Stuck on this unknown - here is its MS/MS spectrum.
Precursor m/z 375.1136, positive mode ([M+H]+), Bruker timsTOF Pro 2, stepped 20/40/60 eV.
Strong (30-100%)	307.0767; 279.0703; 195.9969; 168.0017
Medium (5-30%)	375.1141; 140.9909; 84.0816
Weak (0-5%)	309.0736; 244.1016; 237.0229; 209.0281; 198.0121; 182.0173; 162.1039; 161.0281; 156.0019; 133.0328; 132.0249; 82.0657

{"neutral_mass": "374.1058", "precursor_ion": "C17H17ClFN6O+", "fragments": "307.0767 C14H13ClFN4O+; 84.0816 C5H10N+", "formula": "C17H16ClFN6O", "rdbe": "12", "groups": "amide; benzene ring; pyrrolidine; imidazole; aryl fluoride; aryl chloride", "smiles": "O=C(c1cn(-c2cccc(Cl)c2F)nn1)N1CCCC1Cn1ccnc1"}
